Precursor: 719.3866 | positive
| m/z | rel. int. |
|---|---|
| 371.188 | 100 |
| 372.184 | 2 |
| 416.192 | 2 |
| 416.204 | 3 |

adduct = [2M+Na]+
formula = C18H28N4OS
fragments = 371.188 C18H28N4NaOS+
instrument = Bruker timsTOF Pro 2
collision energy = 40 eV
ccs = 268.4
